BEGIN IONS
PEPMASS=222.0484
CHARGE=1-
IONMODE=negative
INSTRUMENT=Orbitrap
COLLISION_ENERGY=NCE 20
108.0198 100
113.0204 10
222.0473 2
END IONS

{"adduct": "[M-H]-", "formula": "C10H7F2N3O", "name": "CRAC intermediate 1", "smiles": "O=C(Nc1ccn[nH]1)c1c(F)cccc1F"}
